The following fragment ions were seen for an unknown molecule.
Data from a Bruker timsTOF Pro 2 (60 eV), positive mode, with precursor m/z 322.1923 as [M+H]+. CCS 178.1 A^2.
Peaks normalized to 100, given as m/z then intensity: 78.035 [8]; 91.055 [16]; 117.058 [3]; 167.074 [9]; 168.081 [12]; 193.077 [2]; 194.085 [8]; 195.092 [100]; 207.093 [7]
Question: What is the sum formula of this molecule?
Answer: C20H23N3O
Question: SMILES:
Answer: COCC(NCc1c(-c2ccccc2)nc2ccccn12)C1CC1
